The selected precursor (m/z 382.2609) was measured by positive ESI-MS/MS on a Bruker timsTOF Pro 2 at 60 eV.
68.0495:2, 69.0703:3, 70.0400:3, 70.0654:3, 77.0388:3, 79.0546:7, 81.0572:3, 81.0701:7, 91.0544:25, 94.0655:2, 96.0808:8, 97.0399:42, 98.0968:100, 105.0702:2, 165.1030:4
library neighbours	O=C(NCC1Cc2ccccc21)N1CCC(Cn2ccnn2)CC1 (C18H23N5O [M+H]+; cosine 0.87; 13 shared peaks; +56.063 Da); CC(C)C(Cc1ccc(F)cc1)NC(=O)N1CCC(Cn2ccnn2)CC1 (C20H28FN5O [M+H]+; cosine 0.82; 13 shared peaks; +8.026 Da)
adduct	[M+H]+
candidate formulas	C22H31N5O (+2.0 ppm), C18H39NO5S (-3.3 ppm), C20H41Cl2NO (-7.6 ppm); 24 CHNOPSFCl formulas within 10 ppm
formula	C22H31N5O
name	N-[(1-benzylcyclopentyl)methyl]-4-[(1H-1,2,3-triazol-1-yl)methyl]piperidine-1-carboxamide
smiles	O=C(NCC1(Cc2ccccc2)CCCC1)N1CCC(Cn2ccnn2)CC1
